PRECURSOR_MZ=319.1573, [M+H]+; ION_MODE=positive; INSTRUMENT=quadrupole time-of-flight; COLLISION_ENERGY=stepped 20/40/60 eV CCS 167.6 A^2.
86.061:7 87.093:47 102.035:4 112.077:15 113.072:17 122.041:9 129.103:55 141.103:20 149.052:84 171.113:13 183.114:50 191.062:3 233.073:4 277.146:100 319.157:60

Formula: C16H19FN4O2
Fragments: 277.146 C14H18FN4O+; 149.052 C8H6FN2+; 129.103 C6H13N2O+
Smiles: CC(=O)N1CCN(C(=O)CCNc2cccc(F)c2C#N)CC1
